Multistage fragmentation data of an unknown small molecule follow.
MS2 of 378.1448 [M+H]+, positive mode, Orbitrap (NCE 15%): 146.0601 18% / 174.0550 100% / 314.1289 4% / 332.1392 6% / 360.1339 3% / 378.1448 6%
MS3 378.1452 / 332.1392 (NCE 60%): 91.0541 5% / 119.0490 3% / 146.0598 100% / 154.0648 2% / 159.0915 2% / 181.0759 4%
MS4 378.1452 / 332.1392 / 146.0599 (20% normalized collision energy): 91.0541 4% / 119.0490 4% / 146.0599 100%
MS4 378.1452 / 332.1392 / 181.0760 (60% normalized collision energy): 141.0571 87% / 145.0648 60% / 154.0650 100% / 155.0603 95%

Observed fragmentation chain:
C21H20N3O4+, minus CH2O2 gives C20H18N3O2+, minus C11H10N2O gives C9H8NO+
C21H20N3O4+, minus CH2O2 gives C20H18N3O2+, minus C8H9NO2 gives C12H9N2+
Q: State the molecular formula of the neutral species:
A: C21H19N3O4
Q: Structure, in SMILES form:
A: O=C(CN1Cc2ccccc2C1=O)NC(Cc1c[nH]c2ccccc12)C(=O)O
